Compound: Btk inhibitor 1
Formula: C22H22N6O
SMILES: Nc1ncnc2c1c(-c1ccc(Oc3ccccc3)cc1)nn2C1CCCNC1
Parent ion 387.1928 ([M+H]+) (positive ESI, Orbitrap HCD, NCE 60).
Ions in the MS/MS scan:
55.0540:0.05 "C4H7+"
56.0492:0.23 "C3H6N+"
65.0382:0.03 "C5H5+"
67.0538:0.02 "C5H7+"
84.0804:0.96 "C5H10N+"
93.0331:0.02 "C6H5O+"
111.0436:0.02
183.0790:0.05
184.0741:0.04 "C10H8N4+"
209.0459:0.06 "C11H5N4O+"
211.0855:0.03
277.1087:0.05 "C16H13N4O+"
287.0933:0.13 "C17H11N4O+"
304.1197:1.00 "C17H14N5O+"
